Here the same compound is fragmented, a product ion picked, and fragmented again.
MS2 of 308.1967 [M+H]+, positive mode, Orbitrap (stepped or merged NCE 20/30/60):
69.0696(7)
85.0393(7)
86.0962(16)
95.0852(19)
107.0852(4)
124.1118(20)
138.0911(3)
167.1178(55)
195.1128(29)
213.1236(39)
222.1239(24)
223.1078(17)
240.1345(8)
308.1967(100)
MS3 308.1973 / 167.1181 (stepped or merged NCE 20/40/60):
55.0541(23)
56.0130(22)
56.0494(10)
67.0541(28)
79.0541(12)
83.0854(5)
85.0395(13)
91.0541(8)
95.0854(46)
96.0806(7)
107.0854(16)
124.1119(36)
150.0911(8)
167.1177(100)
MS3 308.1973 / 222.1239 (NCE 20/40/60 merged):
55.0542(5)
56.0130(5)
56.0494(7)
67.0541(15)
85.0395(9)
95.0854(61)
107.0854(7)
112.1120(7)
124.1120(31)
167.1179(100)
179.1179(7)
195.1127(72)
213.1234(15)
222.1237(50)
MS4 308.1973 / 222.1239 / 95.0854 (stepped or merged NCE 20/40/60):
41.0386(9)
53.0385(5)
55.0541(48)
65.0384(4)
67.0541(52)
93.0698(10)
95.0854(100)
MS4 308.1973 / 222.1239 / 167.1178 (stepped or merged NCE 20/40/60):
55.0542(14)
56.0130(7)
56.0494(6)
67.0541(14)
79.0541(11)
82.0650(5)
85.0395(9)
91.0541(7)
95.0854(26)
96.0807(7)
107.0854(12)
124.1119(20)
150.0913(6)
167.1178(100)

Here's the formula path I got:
C16H26N3O3+, minus C7H11NO2 gives C9H15N2O+
C16H26N3O3+, minus C5H10O gives C11H16N3O2+, minus C4H5N3O2 gives C7H11+
C16H26N3O3+, minus C5H10O gives C11H16N3O2+, minus C2HNO gives C9H15N2O+
Formula: C16H25N3O3
Smiles: CC1CCCCC12NC(=O)N(CC(=O)NC1CCCC1)C2=O
